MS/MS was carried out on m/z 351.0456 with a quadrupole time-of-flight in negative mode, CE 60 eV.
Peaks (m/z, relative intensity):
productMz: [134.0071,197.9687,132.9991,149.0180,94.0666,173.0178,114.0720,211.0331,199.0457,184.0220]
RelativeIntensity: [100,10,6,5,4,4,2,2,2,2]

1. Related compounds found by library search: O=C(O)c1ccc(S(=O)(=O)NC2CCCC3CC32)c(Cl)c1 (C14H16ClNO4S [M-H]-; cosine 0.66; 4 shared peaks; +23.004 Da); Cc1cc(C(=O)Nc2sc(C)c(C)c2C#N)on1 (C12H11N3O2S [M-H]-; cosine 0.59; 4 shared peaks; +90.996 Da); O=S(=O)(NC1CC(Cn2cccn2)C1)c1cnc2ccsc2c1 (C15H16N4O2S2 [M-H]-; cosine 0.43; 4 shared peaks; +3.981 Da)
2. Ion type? [M-H]-
3. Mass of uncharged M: 352.0527
4. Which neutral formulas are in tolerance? C13H15F3N2O2S2 (+0.5 ppm), C12H15Cl2F5N2 (-1.0 ppm), C7H13Cl2F3N8O (-3.6 ppm); 147 CHNOPSFCl formulas within 10 ppm
5. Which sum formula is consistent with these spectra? C13H15F3N2O2S2
6. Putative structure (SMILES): CCC(CNS(=O)(=O)c1cnc2ccsc2c1)CC(F)(F)F
